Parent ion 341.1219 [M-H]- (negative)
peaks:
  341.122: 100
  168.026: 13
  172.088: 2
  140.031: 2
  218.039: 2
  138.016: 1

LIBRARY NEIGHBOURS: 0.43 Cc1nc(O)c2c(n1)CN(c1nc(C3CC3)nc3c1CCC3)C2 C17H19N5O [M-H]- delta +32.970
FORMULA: C18H16F2N4O
SMILES: Cc1cc(C)n(-c2ccc(C(=O)NCc3cc(F)cc(F)c3)cn2)n1
NAME: N-[(3,5-DIFLUOROPHENYL)METHYL]-6-(3,5-DIMETHYL-1H-PYRAZOL-1-YL)PYRIDINE-3-CARBOXAMIDE
INSTRUMENT: Orbitrap ID-X
COLLISION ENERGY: 20% (normalized)
